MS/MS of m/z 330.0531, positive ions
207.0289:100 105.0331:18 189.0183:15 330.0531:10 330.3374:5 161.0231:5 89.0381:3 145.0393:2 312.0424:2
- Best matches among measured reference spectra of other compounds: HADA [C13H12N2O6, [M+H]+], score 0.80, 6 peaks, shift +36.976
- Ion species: [M+H]+
- what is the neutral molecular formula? C17H12ClNO4
- Which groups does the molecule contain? amide; phenol; benzene ring; aryl chloride
- Which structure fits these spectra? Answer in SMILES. Cc1ccc(Cl)cc1NC(=O)c1cc2ccc(O)cc2oc1=O
- Title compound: N-(5-chloro-2-methylphenyl)-7-hydroxy-2-oxo-2H-chromene-3-carboxamide
- Which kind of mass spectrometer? Orbitrap ID-X
- Which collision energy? merged NCE 15/20/60
